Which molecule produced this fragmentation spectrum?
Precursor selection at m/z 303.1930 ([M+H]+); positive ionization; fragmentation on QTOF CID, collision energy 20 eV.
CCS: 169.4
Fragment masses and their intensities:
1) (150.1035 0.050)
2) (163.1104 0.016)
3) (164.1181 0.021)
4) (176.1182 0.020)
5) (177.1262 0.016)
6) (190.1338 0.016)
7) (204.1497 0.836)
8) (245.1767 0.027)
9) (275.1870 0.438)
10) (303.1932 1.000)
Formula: C15H22N6O
Smiles: CC(C)c1nccc(N2CCCC(n3cc(CO)nn3)C2)n1
